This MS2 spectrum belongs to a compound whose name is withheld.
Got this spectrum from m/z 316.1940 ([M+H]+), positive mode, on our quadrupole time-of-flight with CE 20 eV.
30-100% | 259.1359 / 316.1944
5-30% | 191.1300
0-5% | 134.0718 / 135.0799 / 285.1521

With [M+H]+ as the ion type, we get M = 316.1940 - 1.0073 = 315.1867.
A 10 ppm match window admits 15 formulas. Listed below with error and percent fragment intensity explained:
C14H23F2N5O -1.1 ppm, 18%
C17H22FN5 +2.5 ppm, 100%
C13H27F2NO5 +3.2 ppm, 82%
C9H26FN7O2S +4.6 ppm, 93%
Preferred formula C17H22FN5 -- +2.5 ppm, RDBE 9, strongest fragment support.
Product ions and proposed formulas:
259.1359 C14H16FN4+, loss of C3H7N
191.1300 C10H15N4+, loss of C7H8FN
135.0799 C7H9N3+, loss of C10H14FN2
Each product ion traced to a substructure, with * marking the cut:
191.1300 *Cc1cnc(N2CCN(C)CC2)nc1
Which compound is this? 2-fluoro-5-methyl-N-{[2-(4-methylpiperazin-1-yl)pyrimidin-5-yl]methyl}aniline, C17H22FN5, SMILES Cc1ccc(F)c(NCc2cnc(N3CCN(C)CC3)nc2)c1.
